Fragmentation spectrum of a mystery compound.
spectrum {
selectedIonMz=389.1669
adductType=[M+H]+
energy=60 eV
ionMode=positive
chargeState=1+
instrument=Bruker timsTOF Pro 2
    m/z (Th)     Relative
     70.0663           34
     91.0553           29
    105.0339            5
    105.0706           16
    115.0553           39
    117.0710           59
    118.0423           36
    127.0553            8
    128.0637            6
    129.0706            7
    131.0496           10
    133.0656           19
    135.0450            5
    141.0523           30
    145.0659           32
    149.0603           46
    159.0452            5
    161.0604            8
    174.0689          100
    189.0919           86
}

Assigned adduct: [M+H]+. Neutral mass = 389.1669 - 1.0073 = 388.1596 Da.
Mass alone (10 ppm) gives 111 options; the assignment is C21H22F2N2O3, error -0.6 ppm, RDBE 11.
Candidate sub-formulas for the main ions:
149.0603 C9H9O2+, loss of C12H14F2N2O
141.0523 C8H7F2+, loss of C13H16N2O3
131.0496 C9H7O+, loss of C12H16F2N2O2
105.0339 C7H5O+, loss of C14H18F2N2O2
70.0663 C4H8N+, loss of C17H15F2NO3; pyrrolinium (proline/pyrrolidine immonium)
Structural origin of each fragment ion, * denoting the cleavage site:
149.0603 *C(*)c1cccc2c1OCCO2
141.0523 *Cc1ccc(C(F)F)cc1
70.0663 *C1CCCN1*
Hit: N-{[4-(difluoromethyl)phenyl]methyl}-2-(2,3-dihydro-1,4-benzodioxin-5-yl)pyrrolidine-1-carboxamide, C21H22F2N2O3, O=C(NCc1ccc(C(F)F)cc1)N1CCCC1c1cccc2c1OCCO2
